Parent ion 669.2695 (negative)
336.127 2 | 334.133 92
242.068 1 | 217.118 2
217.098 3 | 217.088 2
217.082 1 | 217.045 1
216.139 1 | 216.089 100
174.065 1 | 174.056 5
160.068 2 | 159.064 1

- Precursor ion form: [2M-H]-
- Elemental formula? C18H17N5O2
- Top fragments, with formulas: 334.133 C18H16N5O2-, 216.089 C10H10N5O-, 174.056 C10H8NO2-
- Output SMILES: c1cccc(CC(=O)NCC(=O)Nc2ccc(-c3nnc[nH]3)cc2)c1
- Which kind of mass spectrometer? Bruker timsTOF Pro 2
- Collision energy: 40 eV
- Collision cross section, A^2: 244.8
